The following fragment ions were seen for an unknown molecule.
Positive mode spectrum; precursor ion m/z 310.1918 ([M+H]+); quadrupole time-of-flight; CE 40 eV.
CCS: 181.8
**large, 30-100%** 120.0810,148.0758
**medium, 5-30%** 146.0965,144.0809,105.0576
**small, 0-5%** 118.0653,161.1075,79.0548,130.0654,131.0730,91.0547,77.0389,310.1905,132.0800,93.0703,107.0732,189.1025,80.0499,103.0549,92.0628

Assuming [M+H]+, subtracting the adduct gives 310.1918 - 1.0073 = 309.1845 Da for the neutral.
Only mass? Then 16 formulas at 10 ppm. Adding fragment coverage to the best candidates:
C19H23N3O +1.3 ppm, 96%
C16H24FN3O2 -2.4 ppm, 96%
C17H28NO2P -4.0 ppm, 96%
Parsimony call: C19H23N3O (+1.3 ppm, RDBE 10) beats C16H24FN3O2, which covers the fragments equally but needs more heteroatom kinds.
Going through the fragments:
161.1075 C10H13N2+, loss of C9H11NO
148.0758 C9H10NO+, loss of C10H14N2
146.0965 C10H12N+, loss of C9H12N2O
144.0809 C10H10N+, loss of C9H14N2O
120.0810 C8H10N+, loss of C11H14N2O
118.0653 C8H8N+, loss of C11H16N2O
105.0576 C7H7N+, loss of C12H17N2O
Fragmentation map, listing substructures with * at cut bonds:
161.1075 *N1CCC(c2ccncc2)CC1
148.0758 *C(=O)c1cccc(N(C)C)c1
146.0965 *CCC(CC*)c1ccncc1
144.0809 *CCC(CC*)c1ccncc1
The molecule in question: N,N-dimethyl-3-[4-(pyridin-4-yl)piperidine-1-carbonyl]aniline (C19H23N3O), SMILES CN(C)c1cccc(C(=O)N2CCC(c3ccncc3)CC2)c1.
